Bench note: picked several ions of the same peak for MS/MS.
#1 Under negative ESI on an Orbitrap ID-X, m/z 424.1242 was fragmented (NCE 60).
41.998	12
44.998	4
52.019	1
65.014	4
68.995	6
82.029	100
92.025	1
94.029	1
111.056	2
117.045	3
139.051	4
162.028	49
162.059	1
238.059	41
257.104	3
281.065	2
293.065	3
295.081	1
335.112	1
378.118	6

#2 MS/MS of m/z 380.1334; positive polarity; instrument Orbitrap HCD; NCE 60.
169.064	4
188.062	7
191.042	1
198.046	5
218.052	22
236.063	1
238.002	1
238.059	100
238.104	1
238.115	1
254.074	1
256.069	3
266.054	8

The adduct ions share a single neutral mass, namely 379.1260 from 424.1242 as [M+HCOO]-, 379.1261 from 380.1334 as [M+H]+.
1. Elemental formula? C17H16F3N5O2
2. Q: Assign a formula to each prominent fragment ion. from the [M+HCOO]- precursor, 238.059 C11H7F3N3-, 162.028 C5H3F3N3-, 82.029 C4H4NO-, 68.995 CF3-, 41.998 CNO-
3. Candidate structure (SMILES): O=C1CC(CNC(=O)c2cccc(Nc3nccc(C(F)(F)F)n3)c2)CN1
4. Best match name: N-[(5-oxopyrrolidin-3-yl)methyl]-3-{[4-(trifluoromethyl)pyrimidin-2-yl]amino}benzamide
